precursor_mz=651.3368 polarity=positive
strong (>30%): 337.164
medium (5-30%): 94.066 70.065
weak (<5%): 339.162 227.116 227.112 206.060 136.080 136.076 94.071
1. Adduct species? [2M+Na]+
2. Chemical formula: C17H22N4O2
3. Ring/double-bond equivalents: 9
4. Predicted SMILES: CC(CC(=O)N1CCCC1c1noc(C2CC2)n1)n1cccc1
5. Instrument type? Bruker timsTOF Pro 2
6. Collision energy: 60 eV
7. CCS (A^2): 248.5
